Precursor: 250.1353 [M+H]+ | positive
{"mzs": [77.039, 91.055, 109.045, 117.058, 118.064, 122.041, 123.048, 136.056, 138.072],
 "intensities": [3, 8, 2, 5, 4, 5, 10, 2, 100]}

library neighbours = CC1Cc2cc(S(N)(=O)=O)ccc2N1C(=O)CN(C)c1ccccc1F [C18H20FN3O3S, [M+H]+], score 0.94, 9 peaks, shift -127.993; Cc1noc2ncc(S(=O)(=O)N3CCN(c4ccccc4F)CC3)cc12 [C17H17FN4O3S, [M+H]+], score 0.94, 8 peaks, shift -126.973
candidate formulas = C13H16FN3O (+1.1 ppm), C16H15N3 (+5.7 ppm), C8H16F5N3 (+6.4 ppm); 10 CHNOPSFCl formulas within 10 ppm
formula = C13H16FN3O
smiles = CC(C)c1nnc(CN(C)c2ccccc2F)o1
instrument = Bruker timsTOF Pro 2
collision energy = 40 eV
ccs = 156.7
